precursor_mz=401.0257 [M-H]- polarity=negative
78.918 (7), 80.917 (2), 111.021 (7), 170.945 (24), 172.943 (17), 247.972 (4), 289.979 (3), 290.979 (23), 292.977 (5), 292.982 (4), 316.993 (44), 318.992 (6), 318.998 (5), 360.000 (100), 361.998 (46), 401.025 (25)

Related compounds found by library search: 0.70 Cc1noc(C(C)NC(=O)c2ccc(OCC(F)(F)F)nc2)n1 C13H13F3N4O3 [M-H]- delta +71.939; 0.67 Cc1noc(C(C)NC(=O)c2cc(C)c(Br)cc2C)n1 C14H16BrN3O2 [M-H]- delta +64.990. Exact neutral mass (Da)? 402.0328. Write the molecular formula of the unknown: C17H15BrN4O3. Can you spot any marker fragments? 78.918 = bromide. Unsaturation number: 12. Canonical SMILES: Cc1noc(C(C)NC(=O)c2ccc(Oc3ccc(Br)cc3)nc2)n1. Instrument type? Bruker timsTOF Pro 2. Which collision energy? 20/40/60 eV combined. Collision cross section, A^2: 197.7.
